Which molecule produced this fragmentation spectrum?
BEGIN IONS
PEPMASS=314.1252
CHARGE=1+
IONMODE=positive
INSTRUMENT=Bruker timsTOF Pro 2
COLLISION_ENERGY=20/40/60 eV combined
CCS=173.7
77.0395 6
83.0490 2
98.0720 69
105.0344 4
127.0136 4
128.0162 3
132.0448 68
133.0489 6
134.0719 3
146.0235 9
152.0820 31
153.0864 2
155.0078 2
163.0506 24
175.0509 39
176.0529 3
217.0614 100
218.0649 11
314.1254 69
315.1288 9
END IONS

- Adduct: [M+H]+
- Deduce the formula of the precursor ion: C15H16N5O3+
- Calculated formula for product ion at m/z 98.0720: C4H8N3+
- Write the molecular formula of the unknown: C15H15N5O3
- Enter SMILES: N(C(=O)CCn1c(=O)[nH]c(=O)c2ccccc21)c1ccnn1C
